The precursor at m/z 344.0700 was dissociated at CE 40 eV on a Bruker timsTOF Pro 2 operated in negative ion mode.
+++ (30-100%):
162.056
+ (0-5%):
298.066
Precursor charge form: [M-H]-
Formula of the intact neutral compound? C18H16ClNO4
Suggested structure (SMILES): O=C(O)CC(NC(=O)c1ccc2c(c1)CCO2)c1cccc(Cl)c1
